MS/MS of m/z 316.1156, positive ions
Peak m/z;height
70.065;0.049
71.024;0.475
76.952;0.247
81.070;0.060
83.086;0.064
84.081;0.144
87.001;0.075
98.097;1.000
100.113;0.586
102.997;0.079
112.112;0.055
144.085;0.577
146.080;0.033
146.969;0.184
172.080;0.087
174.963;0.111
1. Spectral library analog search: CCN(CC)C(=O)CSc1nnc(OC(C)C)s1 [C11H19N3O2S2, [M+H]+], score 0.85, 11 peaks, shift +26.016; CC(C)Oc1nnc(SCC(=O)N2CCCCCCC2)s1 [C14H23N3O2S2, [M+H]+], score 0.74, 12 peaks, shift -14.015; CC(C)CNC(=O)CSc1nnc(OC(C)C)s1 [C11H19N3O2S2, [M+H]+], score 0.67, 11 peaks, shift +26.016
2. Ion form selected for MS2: [M+H]+
3. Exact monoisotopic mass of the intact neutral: 315.1075
4. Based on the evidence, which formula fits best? C13H21N3O2S2
5. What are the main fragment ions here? 174.963 C4H3N2O2S2+; 172.080 C8H14NOS+; 146.969 C3H3N2OS2+; 144.085 C7H14NS+; 102.997 C2H3N2OS+; 100.113 C6H14N+; 98.097 C6H12N+; 84.081 C5H10N+
6. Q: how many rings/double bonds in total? 5
7. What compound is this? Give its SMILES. CC(C)Oc1nnc(SCC(=O)N2CCCCCC2)s1
8. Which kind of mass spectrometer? Bruker timsTOF Pro 2
9. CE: 60 eV
10. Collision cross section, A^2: 175.5
